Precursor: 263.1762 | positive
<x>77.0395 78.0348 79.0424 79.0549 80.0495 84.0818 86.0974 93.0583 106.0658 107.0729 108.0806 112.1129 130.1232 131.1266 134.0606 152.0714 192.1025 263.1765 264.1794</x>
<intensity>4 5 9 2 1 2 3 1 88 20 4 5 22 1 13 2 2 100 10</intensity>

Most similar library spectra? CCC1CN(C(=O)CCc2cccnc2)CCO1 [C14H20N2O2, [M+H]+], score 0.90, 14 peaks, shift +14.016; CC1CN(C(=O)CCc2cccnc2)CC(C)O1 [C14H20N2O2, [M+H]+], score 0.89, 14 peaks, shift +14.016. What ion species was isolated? [M+H]+. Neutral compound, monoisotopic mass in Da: 262.1681. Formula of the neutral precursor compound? C15H22N2O2. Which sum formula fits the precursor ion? C15H23N2O2+. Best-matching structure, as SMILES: CC(C(=O)N1CCCOC(C)(C)C1)c1cccnc1. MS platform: Bruker timsTOF Pro 2. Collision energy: 20/40/60 eV combined. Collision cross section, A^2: 167.0.
